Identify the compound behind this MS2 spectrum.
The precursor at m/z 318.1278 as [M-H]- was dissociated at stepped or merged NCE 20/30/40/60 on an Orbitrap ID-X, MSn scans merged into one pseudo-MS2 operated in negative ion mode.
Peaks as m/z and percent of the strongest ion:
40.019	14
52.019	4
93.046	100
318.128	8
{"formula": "C16H21N3O2S", "smiles": "c12[nH]cnc1CCN(S(=O)(=O)c1c(C)c(C)cc(C)c1C)C2", "name": "5-(2,3,5,6-TETRAMETHYLBENZENESULFONYL)-1H,4H,5H,6H,7H-IMIDAZO[4,5-C]PYRIDINE"}
